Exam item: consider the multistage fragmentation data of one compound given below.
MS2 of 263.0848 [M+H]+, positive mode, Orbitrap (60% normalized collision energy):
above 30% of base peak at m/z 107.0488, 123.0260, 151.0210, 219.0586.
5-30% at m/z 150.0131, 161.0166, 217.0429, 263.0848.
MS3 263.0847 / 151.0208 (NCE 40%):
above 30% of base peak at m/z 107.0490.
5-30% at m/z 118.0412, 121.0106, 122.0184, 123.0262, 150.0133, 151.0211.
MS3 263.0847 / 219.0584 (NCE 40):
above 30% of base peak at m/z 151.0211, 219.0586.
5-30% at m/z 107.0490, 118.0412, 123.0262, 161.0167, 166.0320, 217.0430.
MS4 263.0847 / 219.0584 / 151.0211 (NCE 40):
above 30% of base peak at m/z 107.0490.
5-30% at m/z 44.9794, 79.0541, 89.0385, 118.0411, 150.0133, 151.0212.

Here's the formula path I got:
C13H15N2O2S+, minus C2H4O gives C11H11N2OS+
{"formula": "C13H14N2O2S", "smiles": "Oc1ccc(-c2csc(N3CCOCC3)n2)cc1"}
